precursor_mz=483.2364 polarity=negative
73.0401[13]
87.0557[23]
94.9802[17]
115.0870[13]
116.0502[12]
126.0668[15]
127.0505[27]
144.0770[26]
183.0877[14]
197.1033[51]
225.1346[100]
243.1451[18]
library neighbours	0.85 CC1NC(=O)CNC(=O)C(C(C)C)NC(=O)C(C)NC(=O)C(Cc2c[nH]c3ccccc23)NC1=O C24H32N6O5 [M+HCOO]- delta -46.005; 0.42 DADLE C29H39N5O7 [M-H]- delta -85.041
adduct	[M-H]-
formula	C24H32N6O5
fragments	116.0502 C8H6N-
np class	Amino acids and Peptides; Oligopeptides
smiles	CC1NC(=O)C(Cc2c[nH]c3ccccc23)NC(=O)C(C)NC(=O)C(C(C)C)NC(=O)CNC1=O
name	Segetalin b
main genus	Gypsophila
instrument	Orbitrap ID-X
collision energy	NCE 60
